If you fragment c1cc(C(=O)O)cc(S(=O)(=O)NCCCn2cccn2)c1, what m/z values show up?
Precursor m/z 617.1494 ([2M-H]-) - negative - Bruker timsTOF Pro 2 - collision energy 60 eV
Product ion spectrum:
64.9699: 2% <HO2S->
67.0302: 27% <C3H3N2->
156.0127: 15% <C6H6NO2S->
188.0498: 7% <C6H10N3O2S->
264.0814: 100% <C12H14N3O2S->
CCS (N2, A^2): 231.9
